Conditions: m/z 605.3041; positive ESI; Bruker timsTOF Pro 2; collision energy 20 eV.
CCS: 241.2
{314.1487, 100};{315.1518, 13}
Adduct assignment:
[2M+Na]+
Theoretical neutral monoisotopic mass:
291.1583
Neutral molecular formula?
C15H21N3O3
Assign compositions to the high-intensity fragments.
314.1487 C15H21N3NaO3+
